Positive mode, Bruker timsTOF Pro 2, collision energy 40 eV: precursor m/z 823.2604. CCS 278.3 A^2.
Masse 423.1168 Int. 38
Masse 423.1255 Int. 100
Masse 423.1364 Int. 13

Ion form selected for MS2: [2M+Na]+
So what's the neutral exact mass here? 400.1347
Predicted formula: C20H18F2N4O3
